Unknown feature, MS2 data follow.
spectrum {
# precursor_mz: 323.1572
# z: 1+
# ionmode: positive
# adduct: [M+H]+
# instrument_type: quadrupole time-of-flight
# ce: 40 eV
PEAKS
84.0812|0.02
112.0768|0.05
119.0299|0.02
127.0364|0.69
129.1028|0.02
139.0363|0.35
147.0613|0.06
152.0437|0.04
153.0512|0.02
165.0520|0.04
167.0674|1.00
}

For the [M+H]+ case the neutral comes to 323.1572 - 1.0073 = 322.1499 Da.
With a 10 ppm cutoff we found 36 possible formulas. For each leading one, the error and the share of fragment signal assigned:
C12H26N4O2S2 +0.6 ppm, 96%
C17H20F2N2O2 +2.0 ppm, 100%
C11H22N4O7 +3.3 ppm, 96%
C16H22N2O5 -9.2 ppm, 96%
Scoring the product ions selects C17H20F2N2O2 (mass error +2.0 ppm, RDBE 8).
Given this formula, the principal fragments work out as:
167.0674 C10H9F2+, loss of C7H12N2O2
165.0520 C10H7F2+, loss of C7H14N2O2
152.0437 C9H6F2+, loss of C8H15N2O2
139.0363 C8H5F2+, loss of C9H16N2O2
127.0364 C7H5F2+, loss of C10H16N2O2
112.0768 C6H10NO+, loss of C11H11F2NO
Fragmentation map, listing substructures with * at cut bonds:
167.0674 *C1(c2ccc(F)cc2F)CCC1
165.0520 *C1(c2ccc(F)cc2F)CCC1
Which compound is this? (3S,4S)-1-[1-(2,4-difluorophenyl)cyclobutanecarbonyl]-4-methylpyrrolidine-3-carboxamide, C17H20F2N2O2, SMILES CC1CN(C(=O)C2(c3ccc(F)cc3F)CCC2)CC1C(N)=O.
